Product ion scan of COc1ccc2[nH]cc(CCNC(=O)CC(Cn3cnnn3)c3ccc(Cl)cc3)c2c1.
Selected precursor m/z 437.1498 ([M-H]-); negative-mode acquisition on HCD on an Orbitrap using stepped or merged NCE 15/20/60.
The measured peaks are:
41.9979; 5%
69.0199; 100%
130.0862; 3%
144.0443; 7%
145.0522; 2%
367.1203; 15%
